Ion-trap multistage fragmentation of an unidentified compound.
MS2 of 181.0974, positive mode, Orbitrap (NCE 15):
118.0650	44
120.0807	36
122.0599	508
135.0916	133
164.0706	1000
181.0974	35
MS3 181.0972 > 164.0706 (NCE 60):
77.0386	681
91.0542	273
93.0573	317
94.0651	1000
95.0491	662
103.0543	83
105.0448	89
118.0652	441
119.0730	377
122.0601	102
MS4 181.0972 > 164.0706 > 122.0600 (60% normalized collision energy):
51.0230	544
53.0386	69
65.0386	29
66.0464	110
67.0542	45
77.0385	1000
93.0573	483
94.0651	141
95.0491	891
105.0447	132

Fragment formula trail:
C9H13N2O2+ -(H3N)-> C9H10NO2+ -(C2H2O)-> C7H8NO+
Q: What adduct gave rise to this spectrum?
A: [M+H]+
Q: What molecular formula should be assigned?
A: C9H12N2O2
Q: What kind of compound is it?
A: Carboxylic acids and derivatives / Amino acids, peptides, and analogues
Q: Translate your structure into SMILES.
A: Nc1ccc(CC(N)C(=O)O)cc1
Q: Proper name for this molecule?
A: 4-Amino-L-Phenylalanine
